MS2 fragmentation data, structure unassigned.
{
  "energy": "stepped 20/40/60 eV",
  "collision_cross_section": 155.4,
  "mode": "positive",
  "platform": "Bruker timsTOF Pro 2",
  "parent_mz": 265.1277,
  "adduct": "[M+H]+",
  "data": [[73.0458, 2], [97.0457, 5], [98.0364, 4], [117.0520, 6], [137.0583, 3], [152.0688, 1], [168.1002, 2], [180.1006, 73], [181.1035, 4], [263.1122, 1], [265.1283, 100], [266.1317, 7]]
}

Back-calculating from [M+H]+, 265.1277 - 1.0073 yields a neutral mass of 264.1204 Da.
Neutral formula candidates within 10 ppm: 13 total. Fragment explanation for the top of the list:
C10H15F3N4O +2.4 ppm, 93%
C8H12N10O +3.3 ppm, 83%
C12H16N4O3 -6.9 ppm, 83%
Peak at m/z 73.0458: consistent with C4H6F+ from C10H15F3N4O, impossible for C8H12N10O.
Chosen: C10H15F3N4O. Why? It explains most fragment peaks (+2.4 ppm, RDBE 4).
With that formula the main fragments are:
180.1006 C8H13F3N+, loss of C2H3N3O
117.0520 C6H7F2+, loss of C4H9FN4O
98.0364 C3H4N3O+, loss of C7H12F3N
Our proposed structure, C1CCN(Cc2nc(=O)[nH][nH]2)CC1CC(F)(F)F, matches the formula C10H15F3N4O.
Stereochemical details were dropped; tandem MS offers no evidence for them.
